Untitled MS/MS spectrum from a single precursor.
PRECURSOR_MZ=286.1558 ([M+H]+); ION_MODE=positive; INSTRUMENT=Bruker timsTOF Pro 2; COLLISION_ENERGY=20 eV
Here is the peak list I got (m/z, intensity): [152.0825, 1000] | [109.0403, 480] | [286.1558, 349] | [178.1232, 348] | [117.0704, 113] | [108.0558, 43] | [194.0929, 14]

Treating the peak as [M+H]+ leaves a neutral of 286.1558 - 1.0073 = 285.1485 Da.
We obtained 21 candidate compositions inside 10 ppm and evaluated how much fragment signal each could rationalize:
C13H20FN3O3 -1.2 ppm, 100%
C16H19N3O2 +2.8 ppm, 100%
C11H20ClN7 +5.8 ppm, 100%
C9H16FN9O +8.2 ppm, 100%
Both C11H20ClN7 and C16H19N3O2 rationalize the MS/MS pattern to the same extent, and the correct formula is C16H19N3O2 (+2.8 ppm, RDBE 9).
Breaking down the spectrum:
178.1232 C11H16NO+, loss of C5H4N2O
152.0825 C7H10N3O+, loss of C9H10O
117.0704 C9H9+, loss of C7H11N3O2
109.0403 C5H5N2O+, loss of C11H15NO
108.0558 C5H6N3+, loss of C11H14O2
Record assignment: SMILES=Cc1c[nH]nc1C(=O)N1CCOCC1Cc1ccccc1; formula=C16H19N3O2
